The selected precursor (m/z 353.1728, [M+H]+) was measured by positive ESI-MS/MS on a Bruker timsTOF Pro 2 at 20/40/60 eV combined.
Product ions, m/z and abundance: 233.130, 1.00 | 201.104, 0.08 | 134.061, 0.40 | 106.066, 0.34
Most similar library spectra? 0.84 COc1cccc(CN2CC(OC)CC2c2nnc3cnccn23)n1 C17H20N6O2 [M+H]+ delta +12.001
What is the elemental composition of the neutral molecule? C18H20N6O2
Formula, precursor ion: C18H21N6O2+
Interpreted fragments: 233.130 C13H17N2O2+; 201.104 C12H13N2O+; 134.061 C8H8NO+; 106.066 C7H8N+
Putative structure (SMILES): NC(=O)c1ccc(CN2CC(OC)CC2c2nnc3cnccn23)cc1
